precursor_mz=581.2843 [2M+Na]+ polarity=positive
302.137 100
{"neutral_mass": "279.1471", "formula": "C15H21NO4", "instrument": "Bruker timsTOF Pro 2", "collision_energy": "40 eV", "ccs": "235.7"}
